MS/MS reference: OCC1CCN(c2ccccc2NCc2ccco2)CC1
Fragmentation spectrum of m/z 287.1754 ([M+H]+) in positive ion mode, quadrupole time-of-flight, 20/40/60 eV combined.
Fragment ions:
Intense | 206.1420 [C12H18N2O+]
Moderate | 81.0343 [C5H5O+] 108.0686 [C6H8N2+] 119.0608 [C7H7N2+] 121.0765 [C7H9N2+] 130.0657 [C9H8N+] 147.0922 [C9H11N2+] 175.1236 [C11H15N2+] 205.1341 [C12H17N2O+] 287.1760 [C17H23N2O2+]
Faint | 80.0502 [C5H6N+] 94.0654 [C6H8N+] 107.0609 [C6H7N2+] 133.0768 [C8H9N2+] 145.0776 [C9H9N2+] 158.0971 [C11H12N+] 203.1184 [C12H15N2O+] 204.1260 [C12H16N2O+]
Ion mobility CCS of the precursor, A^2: 162.3
